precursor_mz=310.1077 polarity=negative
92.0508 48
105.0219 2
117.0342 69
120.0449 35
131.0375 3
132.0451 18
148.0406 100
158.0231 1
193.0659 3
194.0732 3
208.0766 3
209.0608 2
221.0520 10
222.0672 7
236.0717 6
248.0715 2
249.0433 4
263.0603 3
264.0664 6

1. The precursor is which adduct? [M-H]-
2. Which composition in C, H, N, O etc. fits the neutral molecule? C18H17NO4
3. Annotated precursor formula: C18H16NO4-
4. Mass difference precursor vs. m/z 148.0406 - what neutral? C10H10O2
5. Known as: N-[4-(2-hydroxyethoxy)-3-methylphenyl]-1-benzofuran-3-carboxamide
6. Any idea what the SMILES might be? Cc1cc(NC(=O)c2coc3ccccc23)ccc1OCCO
7. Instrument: Bruker timsTOF Pro 2
8. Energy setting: 60 eV
9. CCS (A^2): 180.3
